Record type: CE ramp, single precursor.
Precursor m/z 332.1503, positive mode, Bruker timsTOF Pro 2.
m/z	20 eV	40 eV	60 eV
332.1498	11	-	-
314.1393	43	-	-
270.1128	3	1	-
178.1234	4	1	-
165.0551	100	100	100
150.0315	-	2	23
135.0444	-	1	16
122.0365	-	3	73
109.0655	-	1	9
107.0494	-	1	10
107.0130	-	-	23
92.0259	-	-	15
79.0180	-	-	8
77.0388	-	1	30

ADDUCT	[M+H]+
FRAGMENTS	314.1393 C18H20NO4+, 165.0551 C9H9O3+, 150.0315 C8H6O3+, 135.0444 C8H7O2+, 122.0365 C7H6O2+, 92.0259 C6H4O+, 77.0388 C6H5+
FORMULA	C18H21NO5
SMILES	CCOc1ccc(NC(=O)c2ccc(OC)cc2OC)cc1CO
NAME	N-[4-ethoxy-3-(hydroxymethyl)phenyl]-2,4-dimethoxybenzamide
